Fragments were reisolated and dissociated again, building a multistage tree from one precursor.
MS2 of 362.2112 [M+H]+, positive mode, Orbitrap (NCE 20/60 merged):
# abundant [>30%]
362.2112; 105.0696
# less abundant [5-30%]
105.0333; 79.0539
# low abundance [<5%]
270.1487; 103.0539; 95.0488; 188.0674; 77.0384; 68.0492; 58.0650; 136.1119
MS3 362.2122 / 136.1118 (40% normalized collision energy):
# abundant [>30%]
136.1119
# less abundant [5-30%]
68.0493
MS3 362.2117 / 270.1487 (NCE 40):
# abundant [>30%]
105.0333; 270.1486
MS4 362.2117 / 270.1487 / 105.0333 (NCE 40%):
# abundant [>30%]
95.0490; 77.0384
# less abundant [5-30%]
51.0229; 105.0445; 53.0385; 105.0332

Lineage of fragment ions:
C24H28NO2+, minus C15H14O2 gives C9H14N+
C24H28NO2+, minus C7H8 gives C17H20NO2+, minus C10H15NO gives C7H5O+
Q: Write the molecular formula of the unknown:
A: C24H27NO2
Q: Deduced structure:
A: O=C(OC1C2CCC1C1CN(CCc3ccccc3)CC12)c1ccccc1
